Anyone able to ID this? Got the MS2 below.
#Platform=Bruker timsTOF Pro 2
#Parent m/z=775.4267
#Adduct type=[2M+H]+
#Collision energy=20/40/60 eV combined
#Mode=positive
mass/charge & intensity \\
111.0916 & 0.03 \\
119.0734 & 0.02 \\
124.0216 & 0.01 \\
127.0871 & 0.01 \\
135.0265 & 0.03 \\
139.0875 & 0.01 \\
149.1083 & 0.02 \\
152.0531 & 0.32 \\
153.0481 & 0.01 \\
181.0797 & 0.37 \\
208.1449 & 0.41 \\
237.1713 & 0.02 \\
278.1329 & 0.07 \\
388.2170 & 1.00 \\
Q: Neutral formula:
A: C20H29N5OS
Q: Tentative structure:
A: n1c(C)c(C2C(CNCc3cnc(C4CCC4)s3)CC(=O)N2C)c(C)n1C
